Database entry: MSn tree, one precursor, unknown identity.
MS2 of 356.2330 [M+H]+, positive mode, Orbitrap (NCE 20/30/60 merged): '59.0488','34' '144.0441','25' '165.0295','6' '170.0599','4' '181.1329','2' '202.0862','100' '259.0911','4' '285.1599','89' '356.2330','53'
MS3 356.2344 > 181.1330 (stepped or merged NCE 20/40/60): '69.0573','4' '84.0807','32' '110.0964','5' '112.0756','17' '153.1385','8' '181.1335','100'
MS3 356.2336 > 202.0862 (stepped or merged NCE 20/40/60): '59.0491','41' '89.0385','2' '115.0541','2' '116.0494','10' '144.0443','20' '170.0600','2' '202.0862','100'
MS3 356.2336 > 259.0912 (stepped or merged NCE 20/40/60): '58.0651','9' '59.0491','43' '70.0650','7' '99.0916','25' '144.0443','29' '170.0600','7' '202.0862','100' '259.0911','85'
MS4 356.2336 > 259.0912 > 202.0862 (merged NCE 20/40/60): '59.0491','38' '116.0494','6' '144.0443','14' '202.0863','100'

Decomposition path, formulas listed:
C21H30N3O2+ -(C11H13NO)-> C10H17N2O+
C21H30N3O2+ -(C9H18N2)-> C12H12NO2+
- Provide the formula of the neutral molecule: C21H29N3O2
- Suggested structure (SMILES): COCCn1cc(C(=O)N2CCCC2CN2CCCC2)c2ccccc21
